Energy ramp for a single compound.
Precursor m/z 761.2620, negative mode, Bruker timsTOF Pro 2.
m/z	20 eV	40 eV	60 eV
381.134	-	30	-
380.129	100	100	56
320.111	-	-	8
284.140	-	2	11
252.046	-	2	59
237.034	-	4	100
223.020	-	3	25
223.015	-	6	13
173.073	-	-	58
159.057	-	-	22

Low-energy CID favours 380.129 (C17H22N3O5S-), whereas high-energy CID favours 237.034 (C10H9N2O3S-).
- Selected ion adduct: [2M-H]-
- Identify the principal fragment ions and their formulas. 380.129 C17H22N3O5S-; 237.034 C10H9N2O3S-; 173.073 C10H9N2O-; 159.057 C9H7N2O-
- Candidate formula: C17H23N3O5S
- Enter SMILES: CCC(C)CC(NS(=O)(=O)c1cnn(-c2ccccc2OC)c1)C(=O)O
